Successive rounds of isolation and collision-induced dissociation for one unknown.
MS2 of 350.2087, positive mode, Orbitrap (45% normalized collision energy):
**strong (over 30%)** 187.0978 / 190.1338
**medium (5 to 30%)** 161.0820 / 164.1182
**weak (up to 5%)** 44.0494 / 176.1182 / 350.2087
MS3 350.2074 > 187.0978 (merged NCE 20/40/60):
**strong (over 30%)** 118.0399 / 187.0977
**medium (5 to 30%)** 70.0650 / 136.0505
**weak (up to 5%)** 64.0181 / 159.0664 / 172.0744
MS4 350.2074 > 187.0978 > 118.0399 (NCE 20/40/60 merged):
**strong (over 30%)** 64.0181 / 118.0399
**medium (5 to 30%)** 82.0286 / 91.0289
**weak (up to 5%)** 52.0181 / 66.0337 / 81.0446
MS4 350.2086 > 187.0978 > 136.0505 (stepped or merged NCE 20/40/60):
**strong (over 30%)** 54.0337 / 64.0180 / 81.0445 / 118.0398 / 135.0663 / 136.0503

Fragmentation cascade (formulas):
C19H24N7+ -(C9H13N3)-> C10H11N4+ -(C4H7N)-> C6H4N3+
1. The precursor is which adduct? [M+H]+
2. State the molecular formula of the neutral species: C19H23N7
3. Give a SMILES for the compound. Cc1nc(C2CC2)nc(N2CCN(c3ncnc4[nH]ccc34)CC2)c1C
